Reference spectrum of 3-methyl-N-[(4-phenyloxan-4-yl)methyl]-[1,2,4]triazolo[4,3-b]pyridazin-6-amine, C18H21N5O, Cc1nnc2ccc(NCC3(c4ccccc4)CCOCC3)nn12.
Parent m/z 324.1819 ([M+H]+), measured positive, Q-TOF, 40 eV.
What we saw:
91.0546 (32, C7H7+), 134.0594 (105), 135.0671 (999, C6H7N4+), 150.0784 (250, C6H8N5+), 162.0781 (40, C7H8N5+), 163.0862 (354), 324.1823 (505, C18H22N5O+)
